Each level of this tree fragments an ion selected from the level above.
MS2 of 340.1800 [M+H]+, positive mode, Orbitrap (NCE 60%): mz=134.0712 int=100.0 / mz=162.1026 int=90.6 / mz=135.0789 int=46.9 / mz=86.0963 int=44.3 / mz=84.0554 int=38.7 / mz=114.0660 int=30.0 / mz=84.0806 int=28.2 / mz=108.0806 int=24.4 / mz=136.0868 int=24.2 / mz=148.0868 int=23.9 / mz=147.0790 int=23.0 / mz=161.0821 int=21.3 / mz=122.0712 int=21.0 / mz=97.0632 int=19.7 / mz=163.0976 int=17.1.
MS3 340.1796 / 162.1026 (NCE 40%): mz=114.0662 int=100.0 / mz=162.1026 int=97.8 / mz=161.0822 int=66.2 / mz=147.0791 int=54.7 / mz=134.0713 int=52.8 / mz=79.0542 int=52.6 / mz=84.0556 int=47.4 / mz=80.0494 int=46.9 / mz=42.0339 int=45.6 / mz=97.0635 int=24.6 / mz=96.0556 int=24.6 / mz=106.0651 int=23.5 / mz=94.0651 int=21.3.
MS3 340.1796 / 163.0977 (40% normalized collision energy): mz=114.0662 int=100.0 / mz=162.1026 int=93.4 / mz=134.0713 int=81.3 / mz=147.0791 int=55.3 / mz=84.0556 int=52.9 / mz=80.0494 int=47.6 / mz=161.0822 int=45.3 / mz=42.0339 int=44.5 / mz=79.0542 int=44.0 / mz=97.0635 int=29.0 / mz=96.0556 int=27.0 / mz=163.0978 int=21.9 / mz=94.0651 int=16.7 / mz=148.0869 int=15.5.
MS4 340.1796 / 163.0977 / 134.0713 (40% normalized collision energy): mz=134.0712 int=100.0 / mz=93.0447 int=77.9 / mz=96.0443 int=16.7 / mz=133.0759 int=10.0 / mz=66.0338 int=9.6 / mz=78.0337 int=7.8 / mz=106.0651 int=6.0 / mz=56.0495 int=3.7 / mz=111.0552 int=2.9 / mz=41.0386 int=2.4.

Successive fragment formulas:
C15H26N5O2S+, minus C6H14N2O2S gives C9H12N3+
C15H26N5O2S+, minus C7H15NO2S gives C8H11N4+, minus CH3N gives C7H8N3+
1. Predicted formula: C15H25N5O2S
2. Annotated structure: Cc1nc(C2CN(S(=O)(=O)N3CCCCC3)CC2C2CC2)n[nH]1
